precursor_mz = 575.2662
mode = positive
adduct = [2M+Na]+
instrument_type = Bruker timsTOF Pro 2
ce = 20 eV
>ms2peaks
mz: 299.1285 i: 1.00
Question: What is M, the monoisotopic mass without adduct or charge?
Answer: 276.1386
Question: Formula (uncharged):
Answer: C14H17FN4O
Question: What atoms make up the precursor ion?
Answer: C28H34F2N8NaO2+
